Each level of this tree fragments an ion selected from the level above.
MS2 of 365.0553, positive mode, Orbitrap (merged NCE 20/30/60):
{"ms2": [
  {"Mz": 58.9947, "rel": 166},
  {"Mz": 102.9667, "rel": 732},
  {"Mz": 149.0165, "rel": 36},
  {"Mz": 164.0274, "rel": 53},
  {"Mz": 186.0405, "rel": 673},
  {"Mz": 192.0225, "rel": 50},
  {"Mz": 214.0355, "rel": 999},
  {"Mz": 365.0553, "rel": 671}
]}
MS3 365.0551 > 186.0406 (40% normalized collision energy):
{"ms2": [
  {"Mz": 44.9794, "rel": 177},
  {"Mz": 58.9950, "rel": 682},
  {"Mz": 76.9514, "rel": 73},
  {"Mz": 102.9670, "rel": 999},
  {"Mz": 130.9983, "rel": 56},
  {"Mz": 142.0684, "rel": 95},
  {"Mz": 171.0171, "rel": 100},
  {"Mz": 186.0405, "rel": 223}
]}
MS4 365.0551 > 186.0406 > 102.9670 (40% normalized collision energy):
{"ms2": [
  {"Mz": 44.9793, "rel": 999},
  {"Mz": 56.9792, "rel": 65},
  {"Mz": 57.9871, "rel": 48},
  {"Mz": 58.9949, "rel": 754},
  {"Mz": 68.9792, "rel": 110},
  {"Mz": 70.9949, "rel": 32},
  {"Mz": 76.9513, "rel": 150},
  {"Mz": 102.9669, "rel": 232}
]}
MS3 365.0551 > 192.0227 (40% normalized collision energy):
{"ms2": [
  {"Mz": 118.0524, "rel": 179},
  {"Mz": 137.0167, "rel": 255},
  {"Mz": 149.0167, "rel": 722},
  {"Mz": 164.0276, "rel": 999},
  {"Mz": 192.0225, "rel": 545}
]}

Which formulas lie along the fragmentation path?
C15H17N4OS3+ -(C7H5N3OS)-> C8H12NS2+
C15H17N4OS3+ -(C7H11NS2)-> C8H6N3OS+
Adduct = [M+H]+
Formula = C15H16N4OS3
Smiles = CC(C)(C)c1csc(SCC(=O)Nc2cccc3nsnc23)n1
Name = N-(2,1,3-benzothiadiazol-4-yl)-2-[(4-tert-butyl-1,3-thiazol-2-yl)sulfanyl]acetamide
